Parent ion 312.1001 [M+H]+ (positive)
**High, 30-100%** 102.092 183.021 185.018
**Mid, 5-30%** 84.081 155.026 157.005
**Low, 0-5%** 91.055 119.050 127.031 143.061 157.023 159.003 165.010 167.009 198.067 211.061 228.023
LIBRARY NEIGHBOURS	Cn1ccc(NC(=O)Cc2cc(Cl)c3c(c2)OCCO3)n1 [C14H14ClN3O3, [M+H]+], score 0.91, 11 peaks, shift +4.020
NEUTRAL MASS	311.0924
FORMULA	C15H18ClNO4
FRAGMENTS	198.067 C10H13ClNO+, 183.021 C9H8ClO2+, 165.010 C9H6ClO+, 157.005 C7H6ClO2+, 155.026 C8H8ClO+, 102.092 C5H12NO+, 91.055 C7H7+, 84.081 C5H10N+
DIAGNOSTIC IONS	91.055 = benzyl/tropylium
SMILES	CC1CN(C(=O)Cc2cc(Cl)c3c(c2)OCCO3)CCO1
NAME	2-(8-chloro-2,3-dihydro-1,4-benzodioxin-6-yl)-1-(2-methylmorpholin-4-yl)ethan-1-one
INSTRUMENT	Bruker timsTOF Pro 2
COLLISION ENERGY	40 eV
CCS	173.6
